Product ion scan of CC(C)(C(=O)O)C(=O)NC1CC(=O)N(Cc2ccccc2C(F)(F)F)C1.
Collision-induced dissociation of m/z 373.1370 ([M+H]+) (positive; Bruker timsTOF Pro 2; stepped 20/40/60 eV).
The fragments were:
over 30% at m/z 136.056 / 159.042 [C8H6F3+] / 194.078 / 222.073 / 242.080 [C12H11F3NO+] / 373.138 [C17H20F3N2O4+].
5 to 30% at m/z 87.025 / 109.046 / 154.047 / 174.072 / 202.067 [C12H9FNO+] / 299.137 [C15H18F3N2O+] / 353.132 [C17H19F2N2O4+] / 355.127 [C17H18F3N2O3+].
up to 5% at m/z 116.050 / 134.041 / 154.066 / 157.077 / 182.061 / 311.138 [C16H18F3N2O+].
CCS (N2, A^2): 180.9
